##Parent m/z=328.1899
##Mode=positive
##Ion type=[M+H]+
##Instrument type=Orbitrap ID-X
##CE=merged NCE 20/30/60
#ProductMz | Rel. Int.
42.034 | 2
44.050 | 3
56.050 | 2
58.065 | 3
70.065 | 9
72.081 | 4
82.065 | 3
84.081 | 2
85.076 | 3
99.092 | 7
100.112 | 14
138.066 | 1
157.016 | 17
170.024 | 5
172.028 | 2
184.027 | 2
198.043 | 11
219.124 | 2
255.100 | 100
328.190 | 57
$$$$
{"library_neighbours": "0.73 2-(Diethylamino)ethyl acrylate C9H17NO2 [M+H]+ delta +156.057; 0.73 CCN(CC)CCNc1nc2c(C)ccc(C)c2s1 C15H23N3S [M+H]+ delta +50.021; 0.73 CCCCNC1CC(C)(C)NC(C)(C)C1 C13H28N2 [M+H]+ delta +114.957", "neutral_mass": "327.1826", "formula": "C15H26ClN5O", "fragments": "255.100 C11H16ClN4O+, 198.043 C8H9ClN3O+, 170.024 C7H7ClN2O+, 157.016 C6H6ClN2O+, 100.112 C6H14N+, 99.092 C5H11N2+, 72.081 C4H10N+, 70.065 C4H8N+", "smiles": "CCN(CC)CCn1ncc(N2CCN(C)CC2)c(Cl)c1=O"}
